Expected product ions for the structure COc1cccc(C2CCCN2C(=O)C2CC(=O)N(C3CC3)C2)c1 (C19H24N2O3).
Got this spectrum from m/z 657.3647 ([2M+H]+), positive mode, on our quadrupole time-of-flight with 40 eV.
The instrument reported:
peak_mz | Abundance
:--- | :---
70.0649 | 3
161.0967 | 5
201.1280 | 11
260.1272 | 38
272.1663 | 2
300.1600 | 20
329.1861 | 100
CCS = 251.7
